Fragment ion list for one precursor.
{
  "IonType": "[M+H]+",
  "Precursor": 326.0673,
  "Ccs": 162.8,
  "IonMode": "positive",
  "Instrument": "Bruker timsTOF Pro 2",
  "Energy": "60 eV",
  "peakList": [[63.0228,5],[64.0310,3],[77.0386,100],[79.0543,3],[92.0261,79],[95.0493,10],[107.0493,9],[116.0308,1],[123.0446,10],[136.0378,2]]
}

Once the [M+H]+ adduct is accounted for, M = 326.0673 - 1.0073 = 325.0600 Da.
Accurate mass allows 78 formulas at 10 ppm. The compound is C12H14F3NO4S (+1.4 ppm, 5 rings plus double bonds).
Observed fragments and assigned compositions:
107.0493 C7H7O+, loss of C5H8F3NO3S
95.0493 C6H7O+, loss of C6H8F3NO3S
92.0261 C6H4O+, loss of C6H11F3NO3S
79.0543 C6H7+, loss of C6H8F3NO4S
77.0386 C6H5+, loss of C6H10F3NO4S; phenyl
63.0228 C5H3+, loss of C7H12F3NO4S
Fragment-to-structure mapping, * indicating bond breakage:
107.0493 *c1ccc(OC)cc1
95.0493 *Oc1ccc(*)cc1
92.0261 *Oc1ccc(*)cc1
79.0543 *c1ccc(*)cc1
Annotation: COc1ccc(S(=O)(=O)N2CCC(O)(C(F)(F)F)C2)cc1, C12H14F3NO4S
Closely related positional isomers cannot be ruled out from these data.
